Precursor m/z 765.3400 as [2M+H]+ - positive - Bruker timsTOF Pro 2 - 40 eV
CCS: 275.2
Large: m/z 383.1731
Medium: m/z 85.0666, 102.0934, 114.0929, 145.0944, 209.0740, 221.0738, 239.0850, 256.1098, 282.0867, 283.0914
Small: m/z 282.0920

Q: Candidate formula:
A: C19H27ClN2O4
Q: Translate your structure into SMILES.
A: COc1ccc(Cl)cc1C1(CNC(=O)NC2CC(OC)C2)CCOCC1
Q: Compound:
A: 1-{[4-(5-chloro-2-methoxyphenyl)oxan-4-yl]methyl}-3-[(1r,3r)-3-methoxycyclobutyl]urea
